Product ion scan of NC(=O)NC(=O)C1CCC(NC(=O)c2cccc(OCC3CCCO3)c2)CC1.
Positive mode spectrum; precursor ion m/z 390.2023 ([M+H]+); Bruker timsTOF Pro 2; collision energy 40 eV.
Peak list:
205.0865;100, 121.0290;37, 81.0702;13, 138.0558;10, 126.0921;8, 302.1753;7, 85.0653;5, 133.0657;4,
218.1182;3, 93.0340;3, 152.0715;3, 83.0859;2
